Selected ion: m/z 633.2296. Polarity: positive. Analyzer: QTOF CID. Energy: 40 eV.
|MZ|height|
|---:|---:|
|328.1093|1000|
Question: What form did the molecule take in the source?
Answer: [2M+Na]+
Question: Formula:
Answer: C15H19N3O2S
